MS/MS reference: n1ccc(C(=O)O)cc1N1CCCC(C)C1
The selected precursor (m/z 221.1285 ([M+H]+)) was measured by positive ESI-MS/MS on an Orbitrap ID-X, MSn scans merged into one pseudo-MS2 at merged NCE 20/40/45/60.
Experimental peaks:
# Abundant (30-100%)
151.0501 [C7H7N2O2+] 221.1284 [C12H17N2O2+]
# Less abundant (5-30%)
51.0229 [C4H3+] 55.0541 [C4H7+] 66.0337 78.0337 [C5H4N+] 105.0446 [C6H5N2+] 131.0603 [C8H7N2+] 139.0501 [C6H7N2O2+] 177.0659 [C9H9N2O2+] 219.1129
# Low abundance (0-5%)
76.0181 [C5H2N+] 191.0814 [C10H11N2O2+]
